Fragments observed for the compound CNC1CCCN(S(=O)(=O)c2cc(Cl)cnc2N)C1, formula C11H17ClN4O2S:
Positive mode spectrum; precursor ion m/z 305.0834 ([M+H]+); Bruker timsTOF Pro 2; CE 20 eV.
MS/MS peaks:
- weak (<5%): 82.0664 [C5H8N+] 83.0736 [C5H9N+] 190.9684 [C5H4ClN2O2S+]
- medium (5-30%): 84.0819 [C5H10N+] 219.9951 [C6H7ClN3O2S+]
- strong (>30%): 274.0417 [C10H13ClN3O2S+] 305.0839 [C11H18ClN4O2S+]
Collision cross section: 166.7
